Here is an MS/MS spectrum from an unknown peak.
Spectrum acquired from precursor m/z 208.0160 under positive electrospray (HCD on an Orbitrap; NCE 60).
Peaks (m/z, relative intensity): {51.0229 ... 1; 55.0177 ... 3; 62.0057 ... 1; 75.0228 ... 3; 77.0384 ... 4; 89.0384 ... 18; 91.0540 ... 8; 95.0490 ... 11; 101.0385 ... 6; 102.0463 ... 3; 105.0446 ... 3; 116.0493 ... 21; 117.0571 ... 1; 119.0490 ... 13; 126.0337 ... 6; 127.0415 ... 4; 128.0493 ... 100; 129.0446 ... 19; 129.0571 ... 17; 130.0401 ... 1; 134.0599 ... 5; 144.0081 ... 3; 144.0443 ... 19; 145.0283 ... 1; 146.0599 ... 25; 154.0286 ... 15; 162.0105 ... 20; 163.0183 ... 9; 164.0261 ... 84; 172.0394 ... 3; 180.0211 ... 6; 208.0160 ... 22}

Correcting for [M+H]+, the parent compound comes out at 208.0160 - 1.0073 = 207.0087 Da.
Accurate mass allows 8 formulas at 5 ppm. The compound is C10H6ClNO2 (+0.1 ppm, 8 rings plus double bonds).
Peak-by-peak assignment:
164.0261 C9H7ClN+, loss of carbon dioxide (CO2)
162.0105 C9H5ClN+, loss of formic acid (or H2O + CO) (CH2O2)
144.0443 C9H6NO+, loss of CHClO
129.0571 C9H7N+, loss of CClO2
128.0493 C9H6N+, loss of CHClO2
Interpreted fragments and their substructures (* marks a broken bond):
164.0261 *c1ccc(Cl)c2ncccc12
162.0105 *c1ccc(Cl)c2ncccc12
129.0571 *c1ccc(*)c2ncccc12
128.0493 *c1ccc(*)c2ncccc12
We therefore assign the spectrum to O=C(O)c1ccc(Cl)c2ncccc12, a compound of formula C10H6ClNO2.
Positional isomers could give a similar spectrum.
